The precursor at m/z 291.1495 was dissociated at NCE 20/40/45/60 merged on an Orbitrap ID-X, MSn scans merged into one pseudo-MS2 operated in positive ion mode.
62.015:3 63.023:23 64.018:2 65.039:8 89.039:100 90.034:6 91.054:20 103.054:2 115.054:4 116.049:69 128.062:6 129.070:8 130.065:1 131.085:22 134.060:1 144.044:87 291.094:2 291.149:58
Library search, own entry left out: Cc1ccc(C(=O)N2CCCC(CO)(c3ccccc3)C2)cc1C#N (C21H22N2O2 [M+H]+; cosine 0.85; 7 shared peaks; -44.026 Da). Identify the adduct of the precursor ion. [M+H]+. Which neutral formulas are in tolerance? C19H18N2O (+1.1 ppm), C7H21F2N6O2P (-3.3 ppm), C8H21ClF2N6O (-3.9 ppm), C17H23O2P (-4.6 ppm); 10 CHNOPSFCl formulas within 5 ppm. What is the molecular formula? C19H18N2O. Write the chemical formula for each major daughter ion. 144.044 C9H6NO+, 131.085 C10H11+, 129.070 C10H9+, 128.062 C10H8+, 116.049 C8H6N+, 115.054 C9H7+, 91.054 C7H7+, 89.039 C7H5+. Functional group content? amide, nitrile, benzene ring, pyrrolidine. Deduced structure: c1ccc(C#N)c(C)c1C(=O)N1CCC(c2ccccc2)C1.
